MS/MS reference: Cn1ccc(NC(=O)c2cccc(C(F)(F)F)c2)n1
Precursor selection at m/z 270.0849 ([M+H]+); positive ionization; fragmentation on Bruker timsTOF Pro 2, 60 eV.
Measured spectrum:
145.0261	999
95.0296	164
125.0199	87
173.0262	48
75.0235	38
CCS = 159.6
